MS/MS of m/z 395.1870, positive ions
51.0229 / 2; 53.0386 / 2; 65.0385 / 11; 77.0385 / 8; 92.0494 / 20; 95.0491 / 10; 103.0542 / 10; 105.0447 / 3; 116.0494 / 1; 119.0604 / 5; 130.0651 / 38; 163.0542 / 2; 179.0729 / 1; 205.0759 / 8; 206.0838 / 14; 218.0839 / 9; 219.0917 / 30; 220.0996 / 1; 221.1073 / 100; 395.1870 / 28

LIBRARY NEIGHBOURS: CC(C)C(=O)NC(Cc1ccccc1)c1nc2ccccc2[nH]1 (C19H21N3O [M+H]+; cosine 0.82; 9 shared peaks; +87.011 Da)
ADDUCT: [M+H]+
CANDIDATE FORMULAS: C19H27ClF4N2 (-0.4 ppm), C22H31FOS2 (-0.8 ppm), C25H22N4O (+0.9 ppm), C13H25F2N8O2P (-2.3 ppm); 51 CHNOPSFCl formulas within 5 ppm
FORMULA: C25H22N4O
SMILES: O=C(Cn1ccc2ccccc21)NC(Cc1ccccc1)c1nc2ccccc2[nH]1
INSTRUMENT: Orbitrap ID-X, MSn scans merged into one pseudo-MS2
COLLISION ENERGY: merged NCE 20/40/45/60
